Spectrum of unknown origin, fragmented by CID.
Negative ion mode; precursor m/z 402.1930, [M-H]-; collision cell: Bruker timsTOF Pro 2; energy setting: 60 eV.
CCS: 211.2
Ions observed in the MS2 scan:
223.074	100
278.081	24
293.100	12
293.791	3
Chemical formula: C23H25N5O2
SMILES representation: CC(CCc1cccn1C)NC(=O)c1cccc(-c2cnc3[nH]c(=O)n(C)c3c2)c1
